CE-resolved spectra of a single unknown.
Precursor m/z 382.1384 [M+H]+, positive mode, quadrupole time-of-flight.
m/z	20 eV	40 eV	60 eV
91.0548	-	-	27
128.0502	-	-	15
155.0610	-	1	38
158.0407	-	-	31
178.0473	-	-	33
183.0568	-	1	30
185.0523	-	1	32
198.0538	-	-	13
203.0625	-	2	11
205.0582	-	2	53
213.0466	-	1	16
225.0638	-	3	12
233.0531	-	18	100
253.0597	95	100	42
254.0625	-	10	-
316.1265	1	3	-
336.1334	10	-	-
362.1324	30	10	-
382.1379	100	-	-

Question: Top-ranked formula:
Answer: C18H18F3N3O3
Question: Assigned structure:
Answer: Cc1ccccc1-n1ncc(C(=O)N2CCC(C)(C(=O)O)C2)c1C(F)(F)F
Question: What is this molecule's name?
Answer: 3-methyl-1-[1-(2-methylphenyl)-5-(trifluoromethyl)-1H-pyrazole-4-carbonyl]pyrrolidine-3-carboxylic acid
